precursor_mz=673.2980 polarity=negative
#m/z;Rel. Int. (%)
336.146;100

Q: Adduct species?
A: [2M-H]-
Q: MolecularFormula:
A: C18H19N5O2
Q: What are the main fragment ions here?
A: 336.146 C18H18N5O2-
Q: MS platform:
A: Bruker timsTOF Pro 2
Q: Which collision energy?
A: 20 eV
Q: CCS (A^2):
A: 246.9
